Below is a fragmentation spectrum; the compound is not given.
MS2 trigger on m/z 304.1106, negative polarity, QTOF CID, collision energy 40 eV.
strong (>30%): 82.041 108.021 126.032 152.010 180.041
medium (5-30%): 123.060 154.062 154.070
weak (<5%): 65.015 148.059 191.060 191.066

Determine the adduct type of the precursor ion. [M-H]-
Q: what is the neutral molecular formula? C15H16FN3O3
Can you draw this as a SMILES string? c1(C(C)C(=O)Nc2cc(C(=O)OCC)n[nH]2)cccc(F)c1
